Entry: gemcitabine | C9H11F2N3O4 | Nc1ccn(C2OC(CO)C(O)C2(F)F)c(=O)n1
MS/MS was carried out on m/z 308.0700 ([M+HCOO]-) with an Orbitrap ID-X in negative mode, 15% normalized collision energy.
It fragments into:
44.9977 11
110.0355 41 C4H4N3O-
111.0082 3 C5H3O3-
219.0581 13 C8H9F2N2O3-
222.0513 6 C9H8N3O4-
242.0577 15 C9H9FN3O4-
262.0635 100 C9H10F2N3O4-
